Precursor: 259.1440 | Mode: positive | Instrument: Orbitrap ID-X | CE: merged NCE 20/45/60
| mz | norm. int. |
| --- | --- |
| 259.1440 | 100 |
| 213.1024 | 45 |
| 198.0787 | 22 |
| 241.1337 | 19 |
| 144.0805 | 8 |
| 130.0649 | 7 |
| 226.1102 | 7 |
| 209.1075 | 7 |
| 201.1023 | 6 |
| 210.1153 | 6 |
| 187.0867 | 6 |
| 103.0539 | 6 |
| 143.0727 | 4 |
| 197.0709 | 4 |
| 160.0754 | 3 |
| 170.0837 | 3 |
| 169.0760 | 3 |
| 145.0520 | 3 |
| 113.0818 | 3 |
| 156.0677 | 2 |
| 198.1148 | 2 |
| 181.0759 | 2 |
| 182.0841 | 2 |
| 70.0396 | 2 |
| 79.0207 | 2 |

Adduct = [M+H]+
Precursor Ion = C15H19N2O2+
Formula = C15H18N2O2
Rdbe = 8
Smiles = N1(c2nccc3c(OC)cccc23)CCCC(O)C1
